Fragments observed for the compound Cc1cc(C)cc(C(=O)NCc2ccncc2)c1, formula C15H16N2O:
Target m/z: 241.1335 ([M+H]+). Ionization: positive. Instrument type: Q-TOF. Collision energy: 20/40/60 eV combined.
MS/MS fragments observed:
> 241.134/999 <C15H17N2O+>
> 133.065/434 <C9H9O+>
> 107.061/34 <C6H7N2+>
> 105.070/590 <C8H9+>
> 103.055/136 <C8H7+>
> 93.057/38 <C6H7N+>
> 80.050/67 <C5H6N+>
> 79.054/178
> 77.039/235 <C6H5+>
CCS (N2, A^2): 166.2
